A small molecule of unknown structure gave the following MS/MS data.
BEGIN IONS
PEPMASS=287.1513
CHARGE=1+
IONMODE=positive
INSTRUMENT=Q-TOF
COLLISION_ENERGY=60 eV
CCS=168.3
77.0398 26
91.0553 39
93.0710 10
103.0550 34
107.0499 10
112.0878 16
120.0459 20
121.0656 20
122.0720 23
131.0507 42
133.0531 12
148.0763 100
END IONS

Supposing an [M+H]+ ion, M works out to 287.1513 - 1.0073 = 286.1440 Da.
Formula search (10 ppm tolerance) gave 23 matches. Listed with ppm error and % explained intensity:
C12H19FN4O3 -0.3 ppm, 88%
C15H18N4O2 +3.7 ppm, 100%
C10H19ClN8 +6.7 ppm, 100%
C12H22N4O2S -8.1 ppm, 88%
C8H15FN10O +9.1 ppm, 100%
Same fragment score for C15H18N4O2 and C10H19ClN8; reported formula C15H18N4O2 (error +3.7 ppm, RDBE 9).
Major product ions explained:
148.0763 C9H10NO+, loss of C6H9N3O
131.0507 C9H7O+, loss of C6H12N4O
122.0720 C6H8N3+, loss of C9H11NO2
121.0656 C8H9O+, loss of C7H10N4O
120.0459 C7H6NO+, loss of C8H13N3O
112.0878 C5H10N3+, loss of C10H9NO2
103.0550 C8H7+, loss of C7H12N4O2
91.0553 C7H7+, loss of C8H12N4O2; benzyl/tropylium
77.0398 C6H5+, loss of C9H14N4O2; phenyl
Fragment-to-structure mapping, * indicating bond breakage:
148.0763 *C1NCCOc2ccccc21
121.0656 *CCOc1ccccc1*
112.0878 *Nc1cc(C)n(C)n1
77.0398 *c1ccccc1*
Formula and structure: C15H18N4O2; Cc1cc(NC(=O)C2NCCOc3ccccc32)nn1C
Similar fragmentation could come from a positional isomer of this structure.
